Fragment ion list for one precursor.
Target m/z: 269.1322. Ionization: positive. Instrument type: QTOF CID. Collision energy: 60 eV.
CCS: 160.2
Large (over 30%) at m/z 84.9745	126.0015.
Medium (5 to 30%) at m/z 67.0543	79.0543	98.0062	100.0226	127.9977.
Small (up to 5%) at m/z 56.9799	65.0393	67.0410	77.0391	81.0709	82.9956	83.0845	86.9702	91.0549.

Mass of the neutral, [M+H]+ basis: 269.1322 - 1.0073 = 268.1249 Da
Of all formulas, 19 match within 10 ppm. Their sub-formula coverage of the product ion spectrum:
C13H20N2O2S +1.4 ppm, 97%
C10H21FN2O3S -2.9 ppm, 53%
C8H21ClN6S +4.6 ppm, 82%
C10H18F2N2O4 +5.4 ppm, 56%
C13H20N2O2S explains the most fragment signal, so it is taken as the formula (+1.4 ppm, 5 rings plus double bonds).
My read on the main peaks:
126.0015 C5H4NOS+, loss of C8H17NO
100.0226 C4H6NS+, loss of C9H15NO2
98.0062 C4H4NS+, loss of C9H17NO2
79.0543 C6H7+, loss of C7H14N2O2S
77.0391 C6H5+, loss of C7H16N2O2S
67.0543 C5H7+, loss of C8H14N2O2S
Identified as 3-methyl-N-{[(2R,3R)-2-(propan-2-yl)oxolan-3-yl]methyl}-1,2-thiazole-4-carboxamide (C13H20N2O2S); SMILES: Cc1nscc1C(=O)NCC1CCOC1C(C)C
